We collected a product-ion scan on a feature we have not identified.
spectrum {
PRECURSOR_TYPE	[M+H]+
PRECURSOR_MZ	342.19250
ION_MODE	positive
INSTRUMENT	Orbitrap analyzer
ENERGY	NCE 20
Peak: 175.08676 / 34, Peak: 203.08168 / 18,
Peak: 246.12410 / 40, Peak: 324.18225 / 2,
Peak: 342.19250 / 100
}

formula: C18H23N5O2
smiles: Cc1cc(C)n(CCNC(=O)CN2CCN(c3ccccc3)C2=O)n1
